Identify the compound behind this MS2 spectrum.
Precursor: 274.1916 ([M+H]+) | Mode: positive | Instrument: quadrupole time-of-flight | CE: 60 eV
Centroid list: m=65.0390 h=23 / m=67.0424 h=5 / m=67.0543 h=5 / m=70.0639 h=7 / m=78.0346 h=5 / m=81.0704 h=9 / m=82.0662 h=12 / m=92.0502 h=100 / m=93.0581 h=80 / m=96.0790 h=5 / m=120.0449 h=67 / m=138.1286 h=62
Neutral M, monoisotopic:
273.1841
What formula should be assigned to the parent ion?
C16H24N3O+
Main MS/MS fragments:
138.1286 C9H16N+, 120.0449 C7H6NO+, 93.0581 C6H7N+, 92.0502 C6H6N+, 65.0390 C5H5+
Which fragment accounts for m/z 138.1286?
C9H16N+
Anyone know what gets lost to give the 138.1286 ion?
C7H8N2O
Class-specific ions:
70.0639 = pyrrolinium (proline/pyrrolidine immonium)
Candidate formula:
C16H23N3O
Rings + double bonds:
7
What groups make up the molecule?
amide, secondary amine, pyridine, piperidine, pyrrolidine
Structure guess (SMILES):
O=C(Cc1cccnc1)N1CCC(C2CCNC2)CC1
